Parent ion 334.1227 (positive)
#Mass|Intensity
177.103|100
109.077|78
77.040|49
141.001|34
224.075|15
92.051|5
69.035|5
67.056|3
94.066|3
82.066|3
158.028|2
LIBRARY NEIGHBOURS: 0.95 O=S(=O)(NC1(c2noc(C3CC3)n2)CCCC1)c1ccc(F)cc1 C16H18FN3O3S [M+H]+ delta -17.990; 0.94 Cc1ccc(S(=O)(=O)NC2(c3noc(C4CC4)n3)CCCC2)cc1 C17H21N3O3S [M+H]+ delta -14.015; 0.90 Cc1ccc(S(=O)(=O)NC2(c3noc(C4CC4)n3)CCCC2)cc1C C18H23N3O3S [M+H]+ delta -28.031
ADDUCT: [M+H]+
FORMULA: C16H19N3O3S
FRAGMENTS: 224.075 C11H14NO2S+; 177.103 C10H13N2O+; 141.001 C6H5O2S+; 109.077 C6H9N2+; 77.040 C6H5+
DIAGNOSTIC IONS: 77.040 = phenyl
RDBE: 9
GROUPS: sulfonamide; benzene ring
SMILES: O=S(=O)(NC1(c2noc(C3CC3)n2)CCCC1)c1ccccc1
INSTRUMENT: Bruker timsTOF Pro 2
COLLISION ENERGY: 40 eV
CCS: 173.9
